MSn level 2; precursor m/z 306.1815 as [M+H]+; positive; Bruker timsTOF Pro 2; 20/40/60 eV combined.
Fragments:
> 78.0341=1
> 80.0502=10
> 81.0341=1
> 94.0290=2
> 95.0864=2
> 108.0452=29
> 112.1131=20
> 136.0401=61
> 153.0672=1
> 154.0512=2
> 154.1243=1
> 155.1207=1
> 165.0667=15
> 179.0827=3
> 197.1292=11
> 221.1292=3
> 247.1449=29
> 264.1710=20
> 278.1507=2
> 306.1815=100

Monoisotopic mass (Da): 305.1739. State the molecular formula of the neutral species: C16H23N3O3. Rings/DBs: 7. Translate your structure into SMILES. CC(=O)NC(C)C1CCN(C(=O)c2ncoc2C2CC2)CC1.
